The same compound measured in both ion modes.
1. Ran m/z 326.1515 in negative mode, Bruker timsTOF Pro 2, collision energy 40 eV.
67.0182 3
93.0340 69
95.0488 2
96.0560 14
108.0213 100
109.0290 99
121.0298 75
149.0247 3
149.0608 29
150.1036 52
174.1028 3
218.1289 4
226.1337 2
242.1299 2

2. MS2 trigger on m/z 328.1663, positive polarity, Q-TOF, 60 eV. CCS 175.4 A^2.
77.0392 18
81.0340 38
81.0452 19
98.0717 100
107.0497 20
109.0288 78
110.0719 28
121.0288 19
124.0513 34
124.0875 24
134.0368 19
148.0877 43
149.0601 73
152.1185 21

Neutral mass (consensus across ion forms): 327.1588 from 326.1515 as [M-H]-; 327.1590 from 328.1663 as [M+H]+
{"formula": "C18H21N3O3", "fragments": "from the [M+H]+ precursor, 149.0601 C9H9O2+, 148.0877 C8H10N3+, 109.0288 C6H5O2+, 98.0717 C4H8N3+, 81.0340 C5H5O+", "smiles": "Cc1cnn(CC2CC2)c1NC(=O)C1Oc2ccccc2OC1C"}
